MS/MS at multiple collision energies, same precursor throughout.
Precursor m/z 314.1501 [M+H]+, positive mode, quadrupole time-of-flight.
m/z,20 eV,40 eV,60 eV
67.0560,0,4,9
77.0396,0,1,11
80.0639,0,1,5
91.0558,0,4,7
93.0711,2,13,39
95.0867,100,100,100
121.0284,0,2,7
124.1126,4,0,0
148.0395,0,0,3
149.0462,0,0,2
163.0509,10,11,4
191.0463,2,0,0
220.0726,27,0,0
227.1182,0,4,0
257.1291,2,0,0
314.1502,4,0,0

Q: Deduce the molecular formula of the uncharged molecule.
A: C17H19N3O3
Q: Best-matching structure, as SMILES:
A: c1cc2c(cc1-c1noc(CNC3CCCC4CC43)n1)OCO2
Q: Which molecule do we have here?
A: N-{[3-(1,3-dioxaindan-5-yl)-1,2,4-oxadiazol-5-yl]methyl}bicyclo[4.1.0]heptan-2-amine
